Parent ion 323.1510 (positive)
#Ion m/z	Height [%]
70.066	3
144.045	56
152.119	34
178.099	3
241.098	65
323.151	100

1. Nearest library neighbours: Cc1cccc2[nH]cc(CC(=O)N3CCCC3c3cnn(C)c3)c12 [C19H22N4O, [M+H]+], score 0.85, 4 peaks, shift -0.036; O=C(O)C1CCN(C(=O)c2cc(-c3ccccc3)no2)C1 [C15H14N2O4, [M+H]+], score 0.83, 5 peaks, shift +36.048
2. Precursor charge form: [M+H]+
3. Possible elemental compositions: C12H24Cl2N6 (-0.7 ppm), C18H18N4O2 (+2.3 ppm), C11H15FN10O (+7.1 ppm); 39 CHNOPSFCl formulas within 10 ppm
4. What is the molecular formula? C18H18N4O2
5. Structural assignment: Cc1cnn(C2CCN(C(=O)c3cc(-c4ccccc4)no3)C2)c1
6. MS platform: Bruker timsTOF Pro 2
7. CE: 20 eV
8. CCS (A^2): 181.6
